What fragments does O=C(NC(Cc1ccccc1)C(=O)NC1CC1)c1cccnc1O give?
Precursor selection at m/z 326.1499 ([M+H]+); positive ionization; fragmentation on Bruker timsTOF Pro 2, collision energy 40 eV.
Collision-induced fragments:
94.029 / 6 <C5H4NO+>
103.055 / 2 <C8H7+>
120.082 / 30 <C8H10N+>
122.024 / 100 <C6H4NO2+>
223.087 / 12 <C14H11N2O+>
241.099 / 3 <C14H13N2O2+>
Ion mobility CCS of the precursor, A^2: 175.3
